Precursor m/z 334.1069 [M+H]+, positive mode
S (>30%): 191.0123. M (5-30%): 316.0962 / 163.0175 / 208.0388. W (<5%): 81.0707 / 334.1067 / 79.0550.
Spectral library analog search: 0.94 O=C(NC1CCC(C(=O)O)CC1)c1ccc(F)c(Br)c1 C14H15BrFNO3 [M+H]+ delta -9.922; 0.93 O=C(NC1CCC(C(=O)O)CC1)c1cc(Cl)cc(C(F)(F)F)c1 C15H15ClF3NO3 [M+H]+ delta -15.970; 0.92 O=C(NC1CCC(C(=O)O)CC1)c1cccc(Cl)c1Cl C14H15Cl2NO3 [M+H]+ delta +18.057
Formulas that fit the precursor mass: C10H21FNO8P (+2.2 ppm), C15H15F4NO3 (+2.5 ppm), C12H16FN3O7 (+7.2 ppm); 74 CHNOPSFCl formulas within 10 ppm
Deduce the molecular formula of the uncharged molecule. C15H15F4NO3
What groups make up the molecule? carboxylic acid; amide; benzene ring; trifluoromethyl; aryl fluoride
Q: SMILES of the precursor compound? O=C(NC1CCC(C(=O)O)CC1)c1cc(C(F)(F)F)ccc1F
Instrument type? Bruker timsTOF Pro 2
Energy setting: stepped 20/40/60 eV
CCS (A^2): 170.1
